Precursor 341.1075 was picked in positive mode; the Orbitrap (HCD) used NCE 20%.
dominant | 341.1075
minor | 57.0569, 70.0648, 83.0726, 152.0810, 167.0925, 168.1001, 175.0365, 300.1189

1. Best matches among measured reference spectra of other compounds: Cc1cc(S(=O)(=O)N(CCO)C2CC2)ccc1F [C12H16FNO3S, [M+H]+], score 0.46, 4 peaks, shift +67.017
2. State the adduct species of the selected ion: [M+H]+
3. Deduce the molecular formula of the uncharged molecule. C14H17FN4O3S
4. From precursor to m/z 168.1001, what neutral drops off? C7H6FO2S
5. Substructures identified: sulfonamide, benzene ring, piperidine, aryl fluoride
6. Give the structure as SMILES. Cc1cc(F)cc(S(=O)(=O)N2CCCC(c3n[nH]c(=O)[nH]3)C2)c1
